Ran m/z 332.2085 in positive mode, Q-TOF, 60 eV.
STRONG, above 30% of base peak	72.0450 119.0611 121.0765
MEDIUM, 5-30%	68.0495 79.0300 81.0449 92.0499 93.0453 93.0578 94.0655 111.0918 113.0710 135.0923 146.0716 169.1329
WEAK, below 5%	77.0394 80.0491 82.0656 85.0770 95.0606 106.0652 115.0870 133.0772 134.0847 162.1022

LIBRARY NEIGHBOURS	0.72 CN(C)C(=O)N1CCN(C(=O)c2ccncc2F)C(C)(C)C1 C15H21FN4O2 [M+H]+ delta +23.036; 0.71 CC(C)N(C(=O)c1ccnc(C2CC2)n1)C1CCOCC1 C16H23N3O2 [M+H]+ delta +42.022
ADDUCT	[M+H]+
NEUTRAL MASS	331.2008
CANDIDATE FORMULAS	C17H25N5O2 (+1.2 ppm), C15H30N3O3P (-3.8 ppm), C11H27F2N5O4 (-5.7 ppm), C17H30FNO2S (+9.3 ppm), C9H26FN7O5 (+9.9 ppm); 17 CHNOPSFCl formulas within 10 ppm
FORMULA	C17H25N5O2
FRAGMENTS	121.0765 C7H9N2+, 119.0611 C7H7N2+, 72.0450 C3H6NO+
SMILES	CN(C)C(=O)N1CCN(C(=O)c2ccnc(C3CC3)n2)C(C)(C)C1
